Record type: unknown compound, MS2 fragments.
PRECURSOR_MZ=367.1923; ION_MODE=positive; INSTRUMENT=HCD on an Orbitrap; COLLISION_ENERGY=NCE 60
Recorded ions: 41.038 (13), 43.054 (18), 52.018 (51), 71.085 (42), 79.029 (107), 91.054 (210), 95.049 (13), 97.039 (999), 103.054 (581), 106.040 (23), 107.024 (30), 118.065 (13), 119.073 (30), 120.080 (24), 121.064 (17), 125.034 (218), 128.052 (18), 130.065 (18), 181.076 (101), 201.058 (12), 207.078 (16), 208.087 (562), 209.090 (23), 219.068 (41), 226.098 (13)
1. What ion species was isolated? [M+H-H2O]+
2. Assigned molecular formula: C19H25BN4O4
3. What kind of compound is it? Organic acids and derivatives > Carboxylic acids and derivatives > Amino acids, peptides, and analogues
4. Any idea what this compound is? Bortezomib
5. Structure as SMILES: N(C(=O)c1cnccn1)C(Cc1ccccc1)C(=O)NC(CC(C)C)B(O)O
